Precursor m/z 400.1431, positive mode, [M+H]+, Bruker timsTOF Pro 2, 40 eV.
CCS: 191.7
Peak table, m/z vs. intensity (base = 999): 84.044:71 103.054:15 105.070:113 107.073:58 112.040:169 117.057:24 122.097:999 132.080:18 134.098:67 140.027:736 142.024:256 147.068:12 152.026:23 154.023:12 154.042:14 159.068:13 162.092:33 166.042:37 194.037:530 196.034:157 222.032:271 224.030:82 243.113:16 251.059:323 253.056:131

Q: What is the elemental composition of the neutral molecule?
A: C21H22ClN3O3
Q: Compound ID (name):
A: 2-{[1-(4-chlorophenyl)-5-oxopyrrolidin-3-yl]formamido}-N-(2,6-dimethylphenyl)acetamide
Q: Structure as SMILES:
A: Cc1cccc(C)c1NC(=O)CNC(=O)C1CC(=O)N(c2ccc(Cl)cc2)C1
